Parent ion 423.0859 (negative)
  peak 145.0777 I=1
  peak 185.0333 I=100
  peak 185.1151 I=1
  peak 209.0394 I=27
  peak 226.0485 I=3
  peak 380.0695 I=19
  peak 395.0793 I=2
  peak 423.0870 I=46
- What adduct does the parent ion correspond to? [M-H]-
- Formulas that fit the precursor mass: C17H15F3N6O2S (+0.6 ppm), C10H18ClF4N8O2P (+4.0 ppm), C15H30Cl2O5S2 (+4.7 ppm); 276 CHNOPSFCl formulas within 10 ppm
- Formula: C17H15F3N6O2S
- Deduced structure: NS(=O)(=O)c1ccc2c(c1)CCN2Cc1nnnn1-c1ccc(C(F)(F)F)cc1
- Proposed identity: 1-({1-[4-(trifluoromethyl)phenyl]-1H-1,2,3,4-tetrazol-5-yl}methyl)-2,3-dihydro-1H-indole-5-sulfonamide
- Instrument: Bruker timsTOF Pro 2
- Which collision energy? 20 eV
- CCS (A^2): 184.2
